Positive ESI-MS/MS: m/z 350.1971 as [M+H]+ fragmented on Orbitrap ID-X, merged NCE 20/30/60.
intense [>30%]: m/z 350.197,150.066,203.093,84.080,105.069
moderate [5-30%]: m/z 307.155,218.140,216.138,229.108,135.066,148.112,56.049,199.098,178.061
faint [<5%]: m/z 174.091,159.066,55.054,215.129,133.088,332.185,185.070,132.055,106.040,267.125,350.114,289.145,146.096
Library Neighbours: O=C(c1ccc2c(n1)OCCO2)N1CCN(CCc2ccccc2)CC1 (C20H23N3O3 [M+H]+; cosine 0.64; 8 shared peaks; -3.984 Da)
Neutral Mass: 349.1903
Formula: C20H23N5O
Fragments: 307.155 C18H19N4O+, 105.069 C8H9+, 84.080 C5H10N+
Smiles: CC(C(=O)N1CCC(Nc2cccn3ncnc23)CC1)c1ccccc1
Name: 2-PHENYL-1-[4-({[1,2,4]TRIAZOLO[1,5-A]PYRIDIN-8-YL}AMINO)PIPERIDIN-1-YL]PROPAN-1-ONE
